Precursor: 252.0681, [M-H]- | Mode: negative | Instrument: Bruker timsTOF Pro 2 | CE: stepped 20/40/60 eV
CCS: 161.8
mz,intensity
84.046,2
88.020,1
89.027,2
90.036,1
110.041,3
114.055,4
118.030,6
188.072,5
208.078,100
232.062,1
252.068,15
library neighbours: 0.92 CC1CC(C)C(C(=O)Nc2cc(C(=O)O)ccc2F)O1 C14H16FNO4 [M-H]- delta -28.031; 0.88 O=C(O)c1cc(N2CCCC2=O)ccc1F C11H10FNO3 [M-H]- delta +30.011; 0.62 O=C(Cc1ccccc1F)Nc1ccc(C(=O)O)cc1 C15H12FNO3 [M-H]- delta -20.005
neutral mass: 253.0750
candidate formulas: C12H12FNO4 (+1.3 ppm), C8H11N7OS (+3.2 ppm), C10H17F2NS2 (-6.6 ppm), C12H15NO3S (-7.5 ppm), C7H15N3O5S (+8.4 ppm); 20 CHNOPSFCl formulas within 10 ppm
formula: C12H12FNO4
smiles: O=C(O)c1ccc(F)c(NC(=O)C2CCCO2)c1
name: 4-fluoro-3-[(2S)-oxolane-2-amido]benzoic acid
